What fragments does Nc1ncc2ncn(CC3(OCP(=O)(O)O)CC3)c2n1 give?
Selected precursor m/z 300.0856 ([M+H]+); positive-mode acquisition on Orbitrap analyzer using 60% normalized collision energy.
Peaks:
43.0178 2 | 53.0385 4 C4H5+ | 64.9785 15 H2O2P+ | 71.0490 31 C4H7O+ | 94.0398 3 | 109.0508 10 | 112.9997 11 CH6O4P+ | 136.0617 100 C5H6N5+ | 137.0458 2.
